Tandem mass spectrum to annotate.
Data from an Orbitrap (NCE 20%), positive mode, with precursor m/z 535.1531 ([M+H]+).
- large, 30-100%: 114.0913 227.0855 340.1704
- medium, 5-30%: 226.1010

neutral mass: 534.1454
fragments: 226.1010 C10H16N3OS+, 114.0913 C6H12NO+
formula: C20H30N4O9S2
rdbe: 8
smiles: O=C(CCCCC1SCC2NC(=O)NC21)NCCCCCC(=O)ON1C(=O)CC(S(=O)(=O)O)C1=O
name: Sulfo-nhs-LC-biotin
